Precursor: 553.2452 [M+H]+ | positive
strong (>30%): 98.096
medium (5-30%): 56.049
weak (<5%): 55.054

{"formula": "C32H32N4O5", "precursor_ion": "C32H33N4O5+", "groups": "amide, tertiary amine, benzene ring, pyridine, pyrrolidine", "smiles": "Cc1ccc(NC(=O)c2ccc3c(c2)OCCO3)cc1NC(=O)c1ccc2nc(OCCN3CCCC3)ccc2c1", "instrument": "Orbitrap ID-X", "collision_energy": "merged NCE 20/30/60"}
